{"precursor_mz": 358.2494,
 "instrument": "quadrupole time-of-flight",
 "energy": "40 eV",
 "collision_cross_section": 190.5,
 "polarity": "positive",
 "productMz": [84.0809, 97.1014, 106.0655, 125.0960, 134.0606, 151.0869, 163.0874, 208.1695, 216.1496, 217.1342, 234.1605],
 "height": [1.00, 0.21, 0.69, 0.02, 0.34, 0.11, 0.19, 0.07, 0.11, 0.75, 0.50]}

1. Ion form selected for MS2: [M+H]+
2. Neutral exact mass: 357.2416
3. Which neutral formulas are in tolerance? C21H31N3O2 (+1.4 ppm), C11H32FN9OS (-3.7 ppm), C14H28FN9O (+5.7 ppm); 23 CHNOPSFCl formulas within 10 ppm
4. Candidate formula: C21H31N3O2
5. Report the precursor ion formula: C21H32N3O2+
6. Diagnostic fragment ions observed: 84.0809 = tetrahydropyridinium (piperidine type)
7. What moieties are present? amide; pyridine; piperidine
8. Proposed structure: CCc1cccnc1C(=O)N1CCCC(NC(=O)CC2CCCCC2)C1
